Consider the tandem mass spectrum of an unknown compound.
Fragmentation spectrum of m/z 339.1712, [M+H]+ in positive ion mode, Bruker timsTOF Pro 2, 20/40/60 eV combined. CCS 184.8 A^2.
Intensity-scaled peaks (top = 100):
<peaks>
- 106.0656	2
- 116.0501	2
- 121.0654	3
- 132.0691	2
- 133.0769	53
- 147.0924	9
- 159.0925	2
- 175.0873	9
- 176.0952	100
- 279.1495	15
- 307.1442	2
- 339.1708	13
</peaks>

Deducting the [M+H]+ adduct from the precursor gives 339.1712 - 1.0073 = 338.1639 Da.
Even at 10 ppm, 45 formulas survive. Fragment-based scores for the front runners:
C20H22N2O3 +2.6 ppm, 99%
C14H23N6O2P +5.7 ppm, 100%
C13H19FN8O2 +7.2 ppm, 100%
C15H20F2N6O -8.1 ppm, 99%
Equal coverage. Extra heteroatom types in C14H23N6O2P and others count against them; C20H22N2O3 stands (+2.6 ppm, RDBE 11).
Given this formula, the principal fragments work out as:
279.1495 C18H19N2O+, loss of C2H4O2
176.0952 C10H12N2O+, loss of C10H11O2
175.0873 C10H11N2O+, loss of C10H12O2
147.0924 C9H11N2+, loss of C11H12O3
133.0769 C8H9N2+, loss of C12H14O3
Fragmentation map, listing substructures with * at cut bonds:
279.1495 *C(Cc1ccccc1)Nc1ccc2c(c1)CCC(=O)N2C
176.0952 *Nc1ccc2c(c1)CCC(=O)N2C
175.0873 *Nc1ccc2c(c1)CCC(=O)N2C
The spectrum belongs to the C20H22N2O3 compound COC(=O)C(Cc1ccccc1)Nc1ccc2c(c1)CCC(=O)N2C.
